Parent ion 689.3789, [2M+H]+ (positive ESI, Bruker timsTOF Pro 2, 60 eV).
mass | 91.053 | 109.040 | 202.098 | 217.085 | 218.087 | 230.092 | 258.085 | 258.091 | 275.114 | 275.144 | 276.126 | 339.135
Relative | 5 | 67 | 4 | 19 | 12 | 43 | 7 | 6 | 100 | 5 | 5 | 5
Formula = C18H24N4O3
Fragments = 275.114 C13H15N4O3+; 230.092 C12H12N3O2+; 202.098 C11H12N3O+; 109.040 C5H5N2O+; 91.053 C7H7+
Name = 1-methyl-N-(4-{[(3-methylbutan-2-yl)carbamoyl]methoxy}phenyl)-1H-pyrazole-4-carboxamide
Smiles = CC(C)C(C)NC(=O)COc1ccc(NC(=O)c2cnn(C)c2)cc1
